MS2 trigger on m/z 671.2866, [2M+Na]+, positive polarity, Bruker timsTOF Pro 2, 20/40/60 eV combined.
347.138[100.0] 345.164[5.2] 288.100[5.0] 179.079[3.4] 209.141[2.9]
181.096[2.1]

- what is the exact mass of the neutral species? 324.1485
- Composition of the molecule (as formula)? C16H21FN2O4
- For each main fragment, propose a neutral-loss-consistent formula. 347.138 C16H21FN2NaO4+; 179.079 C7H12N2NaO2+
- Structure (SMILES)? Cc1ccc(F)c(OCC(=O)N2CCCC(O)(CC(N)=O)C2)c1
